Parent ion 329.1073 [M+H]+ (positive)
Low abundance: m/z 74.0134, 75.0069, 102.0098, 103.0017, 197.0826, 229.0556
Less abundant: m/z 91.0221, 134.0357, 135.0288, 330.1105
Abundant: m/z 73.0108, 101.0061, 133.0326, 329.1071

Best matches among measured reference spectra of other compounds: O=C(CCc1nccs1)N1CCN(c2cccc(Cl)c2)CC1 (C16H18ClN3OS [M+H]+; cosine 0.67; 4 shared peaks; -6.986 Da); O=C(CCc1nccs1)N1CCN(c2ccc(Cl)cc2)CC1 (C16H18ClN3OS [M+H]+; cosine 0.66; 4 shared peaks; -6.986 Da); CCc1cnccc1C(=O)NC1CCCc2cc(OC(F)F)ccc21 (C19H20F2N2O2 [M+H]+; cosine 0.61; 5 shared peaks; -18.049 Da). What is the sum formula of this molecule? C16H16N4O2S. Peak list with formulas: 133.0326 C5H9O2S+; 101.0061 C4H5OS+; 73.0108 C3H5S+. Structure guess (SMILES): CC(CC(=O)OC)Sc1ccc2nnc(-c3ccccc3)n2n1. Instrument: Bruker timsTOF Pro 2. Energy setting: stepped 20/40/60 eV. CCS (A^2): 173.2.
